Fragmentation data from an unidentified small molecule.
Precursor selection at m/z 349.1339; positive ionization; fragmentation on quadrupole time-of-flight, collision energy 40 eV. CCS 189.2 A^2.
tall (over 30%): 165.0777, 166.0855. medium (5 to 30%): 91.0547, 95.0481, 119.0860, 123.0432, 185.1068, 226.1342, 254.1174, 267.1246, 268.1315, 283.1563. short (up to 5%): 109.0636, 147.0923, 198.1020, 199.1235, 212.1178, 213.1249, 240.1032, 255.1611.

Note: [M+H]+ assumed; M = 349.1339 - 1.0073 = 348.1266 Da.
formula_candidates=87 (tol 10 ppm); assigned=C16H20N4O3S; error=+2.9 ppm; rdbe=9
Fragment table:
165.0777 C7H9N4O+, loss of C9H12O2S
119.0860 C9H11+, loss of C7H10N4O3S
91.0547 C7H7+, loss of C9H14N4O3S; benzyl/tropylium
Note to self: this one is CCCc1ccc(S(=O)(=O)Nc2cc3n(n2)CCN(C)C3=O)cc1, C16H20N4O3S.
